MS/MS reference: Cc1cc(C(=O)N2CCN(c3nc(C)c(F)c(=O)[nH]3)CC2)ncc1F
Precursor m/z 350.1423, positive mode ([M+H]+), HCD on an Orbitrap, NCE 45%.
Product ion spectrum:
128.0502 999
137.0506 139 C7H6FN2+
156.0452 782
161.0704 66 C9H9N2O+
170.0723 187 C7H9FN3O+
181.0771 963 C9H10FN2O+
207.0925 40 C11H12FN2O+
350.1440 34 C16H18F2N5O2+
